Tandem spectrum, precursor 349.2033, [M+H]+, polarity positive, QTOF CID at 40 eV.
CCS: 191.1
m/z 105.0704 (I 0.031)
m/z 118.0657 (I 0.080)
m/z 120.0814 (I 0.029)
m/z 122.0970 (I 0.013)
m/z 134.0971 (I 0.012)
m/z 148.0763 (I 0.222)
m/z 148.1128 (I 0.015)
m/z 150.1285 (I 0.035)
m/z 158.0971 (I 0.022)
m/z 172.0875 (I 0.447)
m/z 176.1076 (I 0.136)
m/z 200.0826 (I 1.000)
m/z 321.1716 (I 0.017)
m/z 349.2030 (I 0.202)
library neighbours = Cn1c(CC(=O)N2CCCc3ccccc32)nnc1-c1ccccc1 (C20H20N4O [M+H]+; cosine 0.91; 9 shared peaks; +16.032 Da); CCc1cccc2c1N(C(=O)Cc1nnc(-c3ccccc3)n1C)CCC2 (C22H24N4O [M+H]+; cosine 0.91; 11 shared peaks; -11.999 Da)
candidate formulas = C11H25FN10S (-2.3 ppm), C21H24N4O (+2.9 ppm), C20H28O5 (+6.7 ppm), C15H29ClN4O3 (+9.2 ppm); 32 CHNOPSFCl formulas within 10 ppm
formula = C21H24N4O
rdbe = 12
smiles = CCN(C(=O)Cc1nnc(-c2ccccc2)n1C)c1cc(C)ccc1C
